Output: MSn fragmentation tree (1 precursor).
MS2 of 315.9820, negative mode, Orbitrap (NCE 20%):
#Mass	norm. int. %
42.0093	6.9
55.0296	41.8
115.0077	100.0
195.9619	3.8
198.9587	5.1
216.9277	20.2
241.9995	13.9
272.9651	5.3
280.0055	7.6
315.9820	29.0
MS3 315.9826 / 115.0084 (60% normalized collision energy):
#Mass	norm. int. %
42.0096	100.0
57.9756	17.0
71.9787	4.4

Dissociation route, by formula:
C10H8Cl2N5OS-, minus C8H5Cl2NO gives C2H3N4S-
Question: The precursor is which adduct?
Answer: [M-H]-
Question: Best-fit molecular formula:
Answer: C10H9Cl2N5OS
Question: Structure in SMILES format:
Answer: Cn1nnnc1SCC(=O)Nc1ccc(Cl)cc1Cl
Question: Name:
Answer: N-(2,4-dichlorophenyl)-2-[(1-methyl-1H-tetrazol-5-yl)sulfanyl]acetamide
